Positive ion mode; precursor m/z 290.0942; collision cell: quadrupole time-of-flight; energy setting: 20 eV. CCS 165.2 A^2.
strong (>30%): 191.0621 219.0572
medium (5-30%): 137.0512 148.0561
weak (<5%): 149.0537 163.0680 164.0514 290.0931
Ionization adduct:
[M+H-NH3]+
From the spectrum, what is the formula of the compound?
C14H15FN4O3
What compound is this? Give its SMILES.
CN(CC(N)=O)C(=O)CCc1nc(-c2ccc(F)cc2)no1
